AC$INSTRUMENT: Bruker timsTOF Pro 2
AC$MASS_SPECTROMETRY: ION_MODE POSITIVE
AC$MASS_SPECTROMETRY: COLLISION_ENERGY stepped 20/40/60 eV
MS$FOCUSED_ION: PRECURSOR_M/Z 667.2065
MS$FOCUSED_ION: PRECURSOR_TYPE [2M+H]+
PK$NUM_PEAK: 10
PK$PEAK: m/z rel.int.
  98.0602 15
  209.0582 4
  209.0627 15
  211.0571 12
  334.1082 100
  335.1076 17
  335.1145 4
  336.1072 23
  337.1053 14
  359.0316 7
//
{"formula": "C15H16ClN5O2", "fragments": "209.0582 C9H10ClN4+, 98.0602 C5H8NO+", "groups": "amide; lactam; benzene ring; aryl chloride", "smiles": "CN1C(=O)CCC1C(=O)Nc1nc(-c2ccccc2Cl)nn1C"}
